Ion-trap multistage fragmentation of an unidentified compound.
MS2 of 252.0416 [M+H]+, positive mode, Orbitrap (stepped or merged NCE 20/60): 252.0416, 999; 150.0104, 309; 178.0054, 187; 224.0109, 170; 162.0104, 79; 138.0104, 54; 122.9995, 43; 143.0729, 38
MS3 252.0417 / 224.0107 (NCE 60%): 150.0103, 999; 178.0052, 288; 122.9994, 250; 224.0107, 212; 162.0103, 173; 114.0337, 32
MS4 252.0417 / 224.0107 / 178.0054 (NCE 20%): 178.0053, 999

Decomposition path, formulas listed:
C12H11ClNO3+, minus C2H4 gives C10H7ClNO3+, minus CH2O2 gives C9H5ClNO+
1. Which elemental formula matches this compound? C12H10ClNO3
2. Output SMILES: CCn1cc(C(=O)O)c(=O)c2cc(Cl)ccc21
3. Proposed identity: 6-chloro-1-ethyl-4-oxo-1,4-dihydroquinoline-3-carboxylic acid
